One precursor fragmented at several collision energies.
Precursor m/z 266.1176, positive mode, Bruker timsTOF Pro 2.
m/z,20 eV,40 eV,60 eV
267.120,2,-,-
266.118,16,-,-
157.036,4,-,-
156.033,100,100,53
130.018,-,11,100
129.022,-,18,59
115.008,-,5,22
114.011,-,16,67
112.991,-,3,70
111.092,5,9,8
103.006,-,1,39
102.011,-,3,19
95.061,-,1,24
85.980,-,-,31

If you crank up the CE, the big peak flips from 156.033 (C6H7ClN3+) to 130.018 (C4H5ClN3+).
adduct	[M+H]+
formula	C12H16ClN5
smiles	CC(C)c1nccn1CCNc1ncc(Cl)cn1
